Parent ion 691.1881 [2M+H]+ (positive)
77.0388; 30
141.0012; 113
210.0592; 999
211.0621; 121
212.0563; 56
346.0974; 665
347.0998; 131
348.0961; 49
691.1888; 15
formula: C15H15N5O3S
diagnostic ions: 77.0388 = phenyl
groups: sulfonamide; benzene ring; pyrrolidine; pyrazole
smiles: O=S(=O)(c1ccccc1)N1CCCC1c1nc(-c2cc[nH]n2)no1
name: 5-[(2R)-1-(benzenesulfonyl)pyrrolidin-2-yl]-3-(1H-pyrazol-3-yl)-1,2,4-oxadiazole
instrument: Bruker timsTOF Pro 2
collision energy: 20/40/60 eV combined
ccs: 257.3
